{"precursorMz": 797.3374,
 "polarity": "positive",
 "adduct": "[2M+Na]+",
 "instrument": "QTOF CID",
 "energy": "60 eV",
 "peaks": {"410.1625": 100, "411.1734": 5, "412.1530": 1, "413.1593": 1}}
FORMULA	C19H25N5O2S
RDBE	10
